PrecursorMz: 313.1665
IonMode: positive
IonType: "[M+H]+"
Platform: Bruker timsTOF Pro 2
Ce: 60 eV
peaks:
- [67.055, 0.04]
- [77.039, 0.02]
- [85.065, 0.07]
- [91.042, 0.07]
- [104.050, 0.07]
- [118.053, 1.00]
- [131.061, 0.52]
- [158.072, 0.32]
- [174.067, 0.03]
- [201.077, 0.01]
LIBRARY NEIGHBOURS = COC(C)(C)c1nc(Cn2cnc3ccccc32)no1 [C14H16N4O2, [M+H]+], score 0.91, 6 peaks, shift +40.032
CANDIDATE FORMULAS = C14H29FO2S2 (-0.2 ppm), C17H20N4O2 (+1.9 ppm), C15H25N2O3P (-3.4 ppm); 32 CHNOPSFCl formulas within 10 ppm
FORMULA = C17H20N4O2
FRAGMENTS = 131.061 C8H7N2+; 118.053 C7H6N2+; 85.065 C5H9O+; 67.055 C5H7+
DIAGNOSTIC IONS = 77.039 = phenyl
SMILES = c1(Cn2cnc3ccccc32)noc(C2(OCC)CCCC2)n1
